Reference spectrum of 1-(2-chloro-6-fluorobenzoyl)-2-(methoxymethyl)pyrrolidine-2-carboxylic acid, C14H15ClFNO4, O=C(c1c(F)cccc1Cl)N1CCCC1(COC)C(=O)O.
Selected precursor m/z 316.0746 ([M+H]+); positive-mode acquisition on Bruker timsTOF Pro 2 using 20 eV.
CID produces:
No. m/z RA ion
1 156.986 335 C7H3ClFO+
2 270.070 887 C13H14ClFNO2+
3 284.049 999 C13H12ClFNO3+
4 316.076 64 C14H16ClFNO4+
Collision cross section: 159.6
